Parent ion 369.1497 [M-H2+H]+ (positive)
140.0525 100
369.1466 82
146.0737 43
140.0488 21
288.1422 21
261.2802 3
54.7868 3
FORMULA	C18H22N6OS
PRECURSOR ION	C18H21N6OS+
FRAGMENTS	140.0525 C7H10NS+
NAME	4-(3-cyanopyridin-2-yl)-N-[2-(5-methyl-1,3-thiazol-2-yl)propyl]piperazine-1-carboxamide
SMILES	C1CN(C(=O)NCC(C)c2ncc(C)s2)CCN1c1ncccc1C#N
INSTRUMENT	Bruker timsTOF Pro 2
COLLISION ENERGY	stepped 20/40/60 eV
CCS	180.1
